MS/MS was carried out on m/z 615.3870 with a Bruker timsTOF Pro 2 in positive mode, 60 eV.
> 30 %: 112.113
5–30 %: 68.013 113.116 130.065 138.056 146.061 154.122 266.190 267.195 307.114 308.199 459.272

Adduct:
[2M+H]+
Neutral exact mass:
307.1896
From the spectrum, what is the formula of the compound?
C16H25N3O3
Structure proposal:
CC(=O)N1CCC(NC(=O)c2conc2C(C)C)C(C)(C)C1
